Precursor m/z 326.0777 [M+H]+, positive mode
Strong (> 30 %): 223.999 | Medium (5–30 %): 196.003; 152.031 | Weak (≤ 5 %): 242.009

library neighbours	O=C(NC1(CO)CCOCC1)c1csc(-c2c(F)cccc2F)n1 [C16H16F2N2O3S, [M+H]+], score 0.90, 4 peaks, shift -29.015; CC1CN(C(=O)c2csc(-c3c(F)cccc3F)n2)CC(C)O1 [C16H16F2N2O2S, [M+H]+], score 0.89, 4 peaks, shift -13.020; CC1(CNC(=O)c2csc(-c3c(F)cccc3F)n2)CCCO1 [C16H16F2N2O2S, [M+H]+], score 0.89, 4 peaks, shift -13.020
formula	C14H13F2N3O2S
smiles	NC(=O)CCCNC(=O)c1csc(-c2c(F)cccc2F)n1
instrument	Bruker timsTOF Pro 2
collision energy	40 eV
ccs	171.6
